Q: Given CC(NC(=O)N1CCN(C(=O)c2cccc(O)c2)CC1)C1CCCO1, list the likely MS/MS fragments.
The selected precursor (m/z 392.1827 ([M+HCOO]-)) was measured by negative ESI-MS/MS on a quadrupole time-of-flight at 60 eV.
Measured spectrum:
205.099: 100 = C11H13N2O2-; 148.040: 31 = C8H6NO2-; 93.035: 19 = C6H5O-; 203.082: 16 = C11H11N2O2-; 162.055: 15 = C9H8NO2-; 136.040: 12 = C7H6NO2-; 150.056: 7 = C8H8NO2-; 92.027: 5; 177.103: 3 = C10H13N2O-; 121.028: 3 = C7H5O2-
Collision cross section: 193.6
